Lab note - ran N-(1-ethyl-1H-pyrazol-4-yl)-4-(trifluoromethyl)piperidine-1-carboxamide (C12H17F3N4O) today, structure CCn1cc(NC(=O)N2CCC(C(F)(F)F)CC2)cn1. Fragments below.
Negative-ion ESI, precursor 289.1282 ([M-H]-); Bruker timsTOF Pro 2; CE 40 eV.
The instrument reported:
(68.994 m/z, 2)
(92.051 m/z, 16)
(107.013 m/z, 31)
(108.021 m/z, 100)
(110.044 m/z, 2)
(112.055 m/z, 2)
(136.051 m/z, 2)
